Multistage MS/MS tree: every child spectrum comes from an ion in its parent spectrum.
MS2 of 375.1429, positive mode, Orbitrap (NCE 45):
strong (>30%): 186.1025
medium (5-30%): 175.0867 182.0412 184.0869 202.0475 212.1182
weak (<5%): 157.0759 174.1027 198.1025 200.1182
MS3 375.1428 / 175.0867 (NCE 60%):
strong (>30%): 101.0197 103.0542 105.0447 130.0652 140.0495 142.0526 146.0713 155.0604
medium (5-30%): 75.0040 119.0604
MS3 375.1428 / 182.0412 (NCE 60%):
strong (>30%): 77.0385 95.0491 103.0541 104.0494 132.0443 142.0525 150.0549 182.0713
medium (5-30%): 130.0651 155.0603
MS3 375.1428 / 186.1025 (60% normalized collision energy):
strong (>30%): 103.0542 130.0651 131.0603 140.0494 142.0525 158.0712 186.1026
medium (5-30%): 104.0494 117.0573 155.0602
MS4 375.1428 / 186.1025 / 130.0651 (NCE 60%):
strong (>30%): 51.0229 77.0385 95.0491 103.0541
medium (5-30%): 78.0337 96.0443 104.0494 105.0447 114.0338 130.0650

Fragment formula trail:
C19H18F3N4O+, minus C10H12FN3 gives C9H6F2NO+
C19H18F3N4O+, minus C8H6F3NO gives C11H12N3+, minus C2H4N2 gives C9H8N+
Question: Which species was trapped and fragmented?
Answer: [M+H]+
Question: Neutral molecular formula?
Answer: C19H17F3N4O
Question: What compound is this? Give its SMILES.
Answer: N#Cc1cc2c(nc1N1CC(Oc3ccnc(C(F)(F)F)c3)C1)CCCC2
